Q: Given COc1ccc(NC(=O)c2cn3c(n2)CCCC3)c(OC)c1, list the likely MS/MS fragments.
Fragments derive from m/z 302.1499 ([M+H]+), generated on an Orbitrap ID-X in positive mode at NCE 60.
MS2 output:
strong (>30%): 167.081
medium (5-30%): 149.071 125.034
weak (<5%): 121.076
